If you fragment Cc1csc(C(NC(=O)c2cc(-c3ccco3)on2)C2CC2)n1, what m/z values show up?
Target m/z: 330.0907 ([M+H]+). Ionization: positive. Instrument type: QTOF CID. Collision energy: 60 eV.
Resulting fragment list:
mz|relative abundance
112.0218|22
113.0293|13
118.0651|8
119.0728|6
136.0220|7
137.0296|100
150.0375|47
152.0530|20
